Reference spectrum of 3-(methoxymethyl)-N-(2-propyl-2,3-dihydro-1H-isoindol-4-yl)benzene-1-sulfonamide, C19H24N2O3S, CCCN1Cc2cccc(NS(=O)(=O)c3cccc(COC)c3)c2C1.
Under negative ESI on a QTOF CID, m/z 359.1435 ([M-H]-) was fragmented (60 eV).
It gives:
185.028|100 (C8H9O3S-)
121.066|63 (C8H9O-)
155.018|21 (C7H7O2S-)
250.112|16
137.061|14
249.104|13
131.061|12 (C8H7N2-)
217.079|11
297.071|11 (C16H13N2O2S-)
130.053|11 (C8H6N2-)
327.082|10
219.093|10
